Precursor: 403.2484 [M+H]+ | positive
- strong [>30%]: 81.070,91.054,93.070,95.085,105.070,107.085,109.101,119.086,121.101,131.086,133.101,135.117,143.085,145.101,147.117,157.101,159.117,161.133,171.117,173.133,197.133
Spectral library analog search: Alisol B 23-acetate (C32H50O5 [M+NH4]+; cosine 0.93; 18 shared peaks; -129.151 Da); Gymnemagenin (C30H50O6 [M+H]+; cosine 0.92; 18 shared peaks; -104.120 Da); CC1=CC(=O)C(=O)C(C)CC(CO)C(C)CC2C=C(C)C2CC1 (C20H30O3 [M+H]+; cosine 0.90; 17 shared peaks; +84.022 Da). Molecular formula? C24H34O5. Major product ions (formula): 159.117 C12H15+, 147.117 C11H15+, 145.101 C11H13+, 133.101 C10H13+, 107.085 C8H11+, 95.085 C7H11+, 93.070 C7H9+, 81.070 C6H9+. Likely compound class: Steroid lactones. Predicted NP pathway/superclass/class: Terpenoids / Steroids / Bufadienolides. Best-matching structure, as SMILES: CC12CCC(O)CC1CCC1C2C(O)CC2(C)C(c3ccc(=O)oc3)CCC12O. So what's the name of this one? Gamabufotalin. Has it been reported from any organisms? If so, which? Bufo bufo, Bufo gargarizans, among others. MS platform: Orbitrap ID-X. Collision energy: NCE 45%.
